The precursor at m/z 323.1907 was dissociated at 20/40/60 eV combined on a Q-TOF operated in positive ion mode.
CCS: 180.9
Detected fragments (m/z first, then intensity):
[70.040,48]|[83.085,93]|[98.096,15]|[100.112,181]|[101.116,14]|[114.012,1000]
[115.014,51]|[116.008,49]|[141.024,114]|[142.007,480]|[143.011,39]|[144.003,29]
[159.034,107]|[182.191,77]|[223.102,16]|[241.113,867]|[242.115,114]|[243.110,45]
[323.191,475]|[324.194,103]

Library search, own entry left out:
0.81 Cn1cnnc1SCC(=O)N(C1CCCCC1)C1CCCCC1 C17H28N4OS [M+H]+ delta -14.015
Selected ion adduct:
[M+H]+
State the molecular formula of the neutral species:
C16H26N4OS
Annotate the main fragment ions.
241.113 C10H17N4OS+, 182.191 C12H24N+, 159.034 C4H7N4OS+, 142.007 C4H4N3OS+, 141.024 C4H5N4S+, 114.012 C3H4N3S+, 100.112 C6H14N+, 83.085 C6H11+
Structure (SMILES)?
O=C(CSc1nnc[nH]1)N(C1CCCCC1)C1CCCCC1
